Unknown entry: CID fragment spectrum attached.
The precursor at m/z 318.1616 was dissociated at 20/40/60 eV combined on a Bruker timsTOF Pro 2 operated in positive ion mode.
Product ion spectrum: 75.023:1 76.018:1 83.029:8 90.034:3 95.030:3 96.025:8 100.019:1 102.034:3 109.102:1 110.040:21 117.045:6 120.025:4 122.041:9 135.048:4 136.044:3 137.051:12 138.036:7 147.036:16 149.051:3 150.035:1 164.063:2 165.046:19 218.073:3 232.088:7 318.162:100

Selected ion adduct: [M+H]+
Monoisotopic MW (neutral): 317.1540
Precursor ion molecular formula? C17H21FN3O2+
Label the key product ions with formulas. 232.088 C12H11FN3O+; 122.041 C7H5FN+; 96.025 C5H3FN+
What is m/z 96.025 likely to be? C5H3FN+
What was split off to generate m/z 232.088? C5H10O
What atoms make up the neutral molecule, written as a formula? C17H20FN3O2
Rings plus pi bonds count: 9
Q: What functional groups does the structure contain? pyridine; aryl fluoride
Canonical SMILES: c1c(F)cncc1C=Cc1nnc(C2CCOC2C(C)(C)C)o1
